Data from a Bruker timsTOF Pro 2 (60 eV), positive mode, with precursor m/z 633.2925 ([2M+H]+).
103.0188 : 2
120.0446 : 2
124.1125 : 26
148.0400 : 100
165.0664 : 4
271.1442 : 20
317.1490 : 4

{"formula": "C17H20N2O4", "fragments": "271.1442 C16H19N2O2+; 148.0400 C8H6NO2+; 124.1125 C8H14N+", "smiles": "NC(=O)c1ccc(C(=O)N2C(C(=O)O)CC3CCCCC32)cc1", "name": "1-(4-carbamoylbenzoyl)-octahydro-1H-indole-2-carboxylic acid"}
